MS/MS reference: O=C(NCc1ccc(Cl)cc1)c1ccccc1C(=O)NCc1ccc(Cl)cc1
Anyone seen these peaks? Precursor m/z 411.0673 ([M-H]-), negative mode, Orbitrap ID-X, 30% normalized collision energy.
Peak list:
over 30%: 244.0515
5 to 30%: 288.0412	270.0308	268.0389	140.0261	166.0051	242.0361
up to 5%: 411.0650
